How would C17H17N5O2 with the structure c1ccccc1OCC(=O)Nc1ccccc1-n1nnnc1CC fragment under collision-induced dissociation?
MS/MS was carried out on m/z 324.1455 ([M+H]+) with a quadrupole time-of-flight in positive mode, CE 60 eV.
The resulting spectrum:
strong (>30%): 77.040 [C6H5+] 119.061 146.072 160.088
medium (5-30%): 79.055 [C6H7+] 90.034 [C6H4N+] 92.050 [C6H6N+] 118.053 131.061 132.069 133.066 144.064 145.075 157.064 158.072 [C9H8N3+] 159.080 174.103 184.088
weak (<5%): 117.046 148.064
